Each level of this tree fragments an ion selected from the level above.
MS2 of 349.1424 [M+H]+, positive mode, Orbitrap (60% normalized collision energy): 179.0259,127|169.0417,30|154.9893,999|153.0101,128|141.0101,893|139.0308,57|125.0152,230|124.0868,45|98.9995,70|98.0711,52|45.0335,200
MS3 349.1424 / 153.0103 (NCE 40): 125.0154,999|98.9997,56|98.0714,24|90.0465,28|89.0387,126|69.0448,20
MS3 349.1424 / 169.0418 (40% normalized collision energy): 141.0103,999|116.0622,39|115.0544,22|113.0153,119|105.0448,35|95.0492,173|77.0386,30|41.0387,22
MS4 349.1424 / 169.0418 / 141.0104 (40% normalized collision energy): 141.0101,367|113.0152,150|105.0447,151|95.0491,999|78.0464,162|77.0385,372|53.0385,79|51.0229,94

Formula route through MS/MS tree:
C17H22ClN4O2+, minus C9H16N4O gives C8H6ClO+
C17H22ClN4O2+, minus C8H12N4O gives C9H10ClO+, minus C2H4 gives C7H6ClO+
Q: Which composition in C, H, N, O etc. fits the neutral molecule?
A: C17H21ClN4O2
Q: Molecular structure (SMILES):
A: CCCOc1ccc(Cl)cc1C(=O)N1CC(n2nc(C)nc2C)C1
